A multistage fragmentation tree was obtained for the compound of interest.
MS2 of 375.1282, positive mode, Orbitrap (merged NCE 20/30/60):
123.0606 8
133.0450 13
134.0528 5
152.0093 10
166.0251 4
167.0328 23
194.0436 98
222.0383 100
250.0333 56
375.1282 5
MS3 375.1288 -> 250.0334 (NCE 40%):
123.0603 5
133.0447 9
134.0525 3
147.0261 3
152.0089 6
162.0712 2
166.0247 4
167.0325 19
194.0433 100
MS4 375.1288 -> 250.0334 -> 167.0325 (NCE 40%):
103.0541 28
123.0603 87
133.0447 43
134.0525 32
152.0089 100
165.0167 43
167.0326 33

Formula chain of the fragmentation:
C18H20FN4O2S+ -(C6H11N3)-> C12H9FNO2S+
Question: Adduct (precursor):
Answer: [M+H]+
Question: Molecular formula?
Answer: C18H19FN4O2S
Question: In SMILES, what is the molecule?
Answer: CCc1nn(C)cc1NC(=O)Cn1c(-c2ccc(F)cc2)c(C)sc1=O
